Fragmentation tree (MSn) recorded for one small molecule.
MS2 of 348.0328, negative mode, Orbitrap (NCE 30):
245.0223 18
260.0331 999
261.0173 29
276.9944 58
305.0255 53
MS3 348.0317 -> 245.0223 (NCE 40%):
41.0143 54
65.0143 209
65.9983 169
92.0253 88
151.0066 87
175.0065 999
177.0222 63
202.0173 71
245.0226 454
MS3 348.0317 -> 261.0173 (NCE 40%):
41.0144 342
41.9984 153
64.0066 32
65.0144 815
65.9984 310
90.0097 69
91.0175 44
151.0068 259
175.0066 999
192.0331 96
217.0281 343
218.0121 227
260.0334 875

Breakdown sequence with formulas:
C14H11ClN5O2S- -(C3H5NOS)-> C11H6ClN4O-
Q: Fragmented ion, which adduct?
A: [M-H]-
Q: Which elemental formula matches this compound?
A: C14H12ClN5O2S
Q: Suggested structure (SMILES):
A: CC(Sc1nc2c(cnn2-c2cccc(Cl)c2)c(=O)[nH]1)C(N)=O
Q: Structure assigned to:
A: HS38
